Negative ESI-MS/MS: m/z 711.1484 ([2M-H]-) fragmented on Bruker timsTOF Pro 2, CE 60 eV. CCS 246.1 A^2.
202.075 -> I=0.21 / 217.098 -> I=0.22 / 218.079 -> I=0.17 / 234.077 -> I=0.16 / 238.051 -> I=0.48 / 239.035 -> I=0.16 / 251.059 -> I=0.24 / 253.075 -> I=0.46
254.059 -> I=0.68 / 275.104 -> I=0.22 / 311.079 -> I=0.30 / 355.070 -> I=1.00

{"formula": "C15H17ClN2O6", "fragments": "355.070 C15H16ClN2O6-; 254.059 C12H13ClNO3-; 253.075 C12H14ClN2O2-", "groups": "carboxylic acid; amide; methoxy; benzene ring; pyrrolidine; aryl chloride", "name": "(2R)-1-[4-(carbamoylmethoxy)-3-chloro-5-methoxybenzoyl]pyrrolidine-2-carboxylic acid", "smiles": "O=C(O)C1CCCN1C(=O)c1cc(Cl)c(OCC(N)=O)c(OC)c1"}
